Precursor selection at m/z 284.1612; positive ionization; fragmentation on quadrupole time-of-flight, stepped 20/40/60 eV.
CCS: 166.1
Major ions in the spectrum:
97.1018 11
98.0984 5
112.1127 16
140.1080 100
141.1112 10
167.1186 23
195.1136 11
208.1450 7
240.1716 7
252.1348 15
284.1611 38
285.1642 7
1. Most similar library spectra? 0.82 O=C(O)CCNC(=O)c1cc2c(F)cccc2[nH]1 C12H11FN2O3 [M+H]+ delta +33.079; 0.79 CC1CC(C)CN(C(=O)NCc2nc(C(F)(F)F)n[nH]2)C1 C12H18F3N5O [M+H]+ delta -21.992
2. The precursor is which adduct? [M+H]+
3. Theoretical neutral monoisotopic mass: 283.1532
4. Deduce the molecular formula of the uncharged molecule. C13H21N3O4
5. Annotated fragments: 252.1348 C12H18N3O3+, 140.1080 C8H14NO+, 112.1127 C7H14N+
6. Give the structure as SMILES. COCc1nn(CC(=O)N2CC(C)CC(C)C2)c(=O)o1
